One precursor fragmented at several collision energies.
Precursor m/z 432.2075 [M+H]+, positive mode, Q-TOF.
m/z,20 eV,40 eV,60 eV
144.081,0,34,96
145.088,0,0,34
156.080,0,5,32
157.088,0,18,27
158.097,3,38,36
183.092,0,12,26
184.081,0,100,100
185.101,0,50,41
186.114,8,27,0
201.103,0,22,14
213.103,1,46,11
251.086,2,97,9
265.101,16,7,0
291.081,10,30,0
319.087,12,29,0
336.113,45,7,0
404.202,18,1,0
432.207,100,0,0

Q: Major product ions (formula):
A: 336.113 C14H18N5O3S+; 319.087 C14H15N4O3S+; 183.092 C12H11N2+
Q: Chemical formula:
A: C21H29N5O3S
Q: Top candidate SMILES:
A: Cc1c(C(=O)NC2CCC(C)CC2)nnn1-c1cccc2c1CCN(S(C)(=O)=O)C2
